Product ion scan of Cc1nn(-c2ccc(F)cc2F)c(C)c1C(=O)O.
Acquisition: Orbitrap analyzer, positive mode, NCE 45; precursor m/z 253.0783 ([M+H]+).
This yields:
mz,intensity,formula
42.034,101,
70.065,78,
121.045,200,
140.031,101,
141.051,223,
148.056,378,
151.035,93,
153.038,999,
154.046,196,
166.046,184,
167.054,85,
168.062,223,
169.057,380,
194.065,106,C10H8F2N2+
209.088,823,C11H11F2N2+
253.078,262,C12H11F2N2O2+
